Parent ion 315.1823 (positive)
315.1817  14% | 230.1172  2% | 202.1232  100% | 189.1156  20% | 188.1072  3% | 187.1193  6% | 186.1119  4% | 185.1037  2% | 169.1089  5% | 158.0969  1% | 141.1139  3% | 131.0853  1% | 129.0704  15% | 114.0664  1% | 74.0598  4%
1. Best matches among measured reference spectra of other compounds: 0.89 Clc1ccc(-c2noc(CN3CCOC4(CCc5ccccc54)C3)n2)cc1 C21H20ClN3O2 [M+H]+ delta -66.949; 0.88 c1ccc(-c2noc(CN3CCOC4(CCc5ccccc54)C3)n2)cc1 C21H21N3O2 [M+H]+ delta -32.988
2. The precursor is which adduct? [M+H]+
3. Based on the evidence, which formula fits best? C17H22N4O2
4. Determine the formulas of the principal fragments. 202.1232 C13H16NO+; 187.1193 C7H15N4O2+; 186.1119 C7H14N4O2+; 169.1089 C7H13N4O+; 129.0704 C10H9+
5. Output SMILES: CN(C)c1noc(CN2CCOC3(CCc4ccccc43)C2)n1
6. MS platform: Bruker timsTOF Pro 2
7. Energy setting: 20 eV
8. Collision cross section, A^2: 175.1
